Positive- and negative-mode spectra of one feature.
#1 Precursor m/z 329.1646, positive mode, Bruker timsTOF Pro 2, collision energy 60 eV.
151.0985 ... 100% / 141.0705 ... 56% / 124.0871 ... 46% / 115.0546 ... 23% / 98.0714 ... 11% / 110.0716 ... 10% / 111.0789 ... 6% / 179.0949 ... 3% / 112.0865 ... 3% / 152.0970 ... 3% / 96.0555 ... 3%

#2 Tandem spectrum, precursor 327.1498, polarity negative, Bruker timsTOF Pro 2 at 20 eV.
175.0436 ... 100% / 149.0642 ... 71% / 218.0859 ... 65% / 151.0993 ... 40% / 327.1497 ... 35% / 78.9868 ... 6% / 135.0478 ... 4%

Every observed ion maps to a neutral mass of 328.1573 from 329.1646 as [M+H]+, 328.1571 from 327.1498 as [M-H]-.
Write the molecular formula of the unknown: C14H24N4O3S. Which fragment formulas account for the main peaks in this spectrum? from the [M-H]- precursor, 218.0859 C9H16NO3S-; 175.0436 C7H11O3S-; 151.0993 C7H11N4-; 149.0642 C6H13O2S-; 78.9868 CH3O2S-. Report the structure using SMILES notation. CCc1nnc2n1CCN(C(=O)CS(=O)(=O)CCC(C)C)C2. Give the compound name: 1-{3-ethyl-5H,6H,7H,8H-[1,2,4]triazolo[4,3-a]pyrazin-7-yl}-2-(3-methylbutanesulfonyl)ethan-1-one.
